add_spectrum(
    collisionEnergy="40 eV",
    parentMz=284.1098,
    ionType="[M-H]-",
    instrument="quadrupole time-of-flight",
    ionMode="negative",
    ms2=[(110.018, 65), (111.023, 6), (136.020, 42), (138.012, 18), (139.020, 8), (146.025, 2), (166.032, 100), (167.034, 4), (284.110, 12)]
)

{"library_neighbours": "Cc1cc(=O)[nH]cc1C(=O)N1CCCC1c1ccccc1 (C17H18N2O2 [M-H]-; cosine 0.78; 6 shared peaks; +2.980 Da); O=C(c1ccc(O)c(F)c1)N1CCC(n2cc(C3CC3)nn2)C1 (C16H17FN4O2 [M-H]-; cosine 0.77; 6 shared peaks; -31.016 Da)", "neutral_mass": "285.1165", "formula": "C17H16FNO2", "fragments": "166.032 C8H5FNO2-, 139.020 C7H4FO2-, 138.012 C7H3FO2-, 136.020 C7H3FNO-, 110.018 C6H3FO-", "smiles": "O=C(c1ccc(O)cc1F)N1CC(Cc2ccccc2)C1", "name": "4-(3-benzylazetidine-1-carbonyl)-3-fluorophenol"}
